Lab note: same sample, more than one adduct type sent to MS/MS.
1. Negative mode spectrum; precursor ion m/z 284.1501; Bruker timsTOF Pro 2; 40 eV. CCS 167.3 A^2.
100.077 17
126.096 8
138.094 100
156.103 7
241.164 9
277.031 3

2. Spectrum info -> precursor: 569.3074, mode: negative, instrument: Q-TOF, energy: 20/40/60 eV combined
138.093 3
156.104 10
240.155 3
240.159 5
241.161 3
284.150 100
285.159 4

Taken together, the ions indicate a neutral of 285.1574 from 284.1501 as [M-H]-, 285.1573 from 569.3074 as [2M-H]-.
Q: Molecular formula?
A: C14H23NO5
Q: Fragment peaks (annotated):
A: from the [M-H]- precursor, 156.103 C8H14NO2-, 138.094 C8H12NO-, 100.077 C5H10NO-
Q: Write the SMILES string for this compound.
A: CC(OCC1CCCO1)C(=O)N1CCCC(C(=O)O)C1
